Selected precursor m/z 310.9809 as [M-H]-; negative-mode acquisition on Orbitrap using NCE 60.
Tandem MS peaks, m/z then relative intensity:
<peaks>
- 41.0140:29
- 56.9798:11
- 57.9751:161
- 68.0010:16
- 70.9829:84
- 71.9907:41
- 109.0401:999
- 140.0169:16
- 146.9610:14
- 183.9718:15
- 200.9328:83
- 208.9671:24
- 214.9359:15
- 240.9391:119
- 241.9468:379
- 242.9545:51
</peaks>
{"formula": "C13H10Cl2N2OS", "smiles": "O=C(Nc1nc(-c2ccc(Cl)c(Cl)c2)cs1)C1CC1"}
